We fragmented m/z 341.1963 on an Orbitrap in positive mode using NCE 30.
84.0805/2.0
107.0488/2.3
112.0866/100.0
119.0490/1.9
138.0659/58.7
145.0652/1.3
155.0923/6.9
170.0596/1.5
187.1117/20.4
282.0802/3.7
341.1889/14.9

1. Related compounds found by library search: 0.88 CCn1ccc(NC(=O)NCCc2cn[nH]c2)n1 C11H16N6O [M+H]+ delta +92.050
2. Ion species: [M+H]+
3. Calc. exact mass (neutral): 340.1899
4. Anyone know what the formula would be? C19H24N4O2
5. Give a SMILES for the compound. Cn1nc(C)cc1NC(=O)NC1CC2(CCCC2)Oc2ccccc21
